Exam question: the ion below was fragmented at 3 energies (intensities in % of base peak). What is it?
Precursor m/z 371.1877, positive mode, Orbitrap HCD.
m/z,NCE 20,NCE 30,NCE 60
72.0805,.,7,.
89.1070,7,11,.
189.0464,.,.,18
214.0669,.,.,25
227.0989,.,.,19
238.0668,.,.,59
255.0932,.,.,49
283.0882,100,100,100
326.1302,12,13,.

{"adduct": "[M+H]+", "fragments": "326.1302 C18H17FN3O2+, 283.0882 C16H12FN2O2+, 255.0932 C15H12FN2O+, 238.0668 C15H9FNO+, 227.0989 C14H12FN2+, 89.1070 C4H13N2+", "formula": "C20H23FN4O2", "name": "N-Desethyl Sunitinib", "smiles": "CCNCCNC(=O)c1c(C)[nH]c(C=C2C(=O)Nc3ccc(F)cc32)c1C"}
